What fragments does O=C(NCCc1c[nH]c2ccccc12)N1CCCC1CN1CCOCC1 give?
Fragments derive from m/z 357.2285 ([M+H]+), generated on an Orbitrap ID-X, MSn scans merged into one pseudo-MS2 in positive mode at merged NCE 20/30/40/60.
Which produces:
84.0807 = 100
171.1493 = 54
56.0495 = 28
127.0864 = 23
270.1602 = 23
144.0806 = 19
197.1284 = 14
357.2287 = 14
